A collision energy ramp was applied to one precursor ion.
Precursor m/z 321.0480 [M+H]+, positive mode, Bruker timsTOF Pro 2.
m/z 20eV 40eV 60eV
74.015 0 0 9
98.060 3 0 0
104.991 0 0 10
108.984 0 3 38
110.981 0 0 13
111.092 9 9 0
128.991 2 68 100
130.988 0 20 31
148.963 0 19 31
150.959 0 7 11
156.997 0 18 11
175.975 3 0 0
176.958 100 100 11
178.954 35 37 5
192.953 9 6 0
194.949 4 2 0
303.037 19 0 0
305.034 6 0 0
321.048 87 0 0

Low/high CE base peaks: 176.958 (C6H3ClFOS+) / 128.991 (C6H3ClF+).
Q: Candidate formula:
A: C12H14ClFN2O3S
Q: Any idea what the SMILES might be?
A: CC1(C)CNC(=O)C1NS(=O)(=O)c1ccc(F)c(Cl)c1
